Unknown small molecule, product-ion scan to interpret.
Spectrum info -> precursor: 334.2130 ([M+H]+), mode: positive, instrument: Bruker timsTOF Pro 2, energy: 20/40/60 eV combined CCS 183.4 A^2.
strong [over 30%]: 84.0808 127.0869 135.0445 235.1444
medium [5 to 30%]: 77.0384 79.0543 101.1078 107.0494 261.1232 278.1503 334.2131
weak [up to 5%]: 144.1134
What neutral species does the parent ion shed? C4H8 (butene) to 278.1503
Neutral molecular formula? C18H27N3O3
Structure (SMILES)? Cc1cccc(C(=O)NC2CCN(C(=O)NC(C)(C)C)CC2)c1O
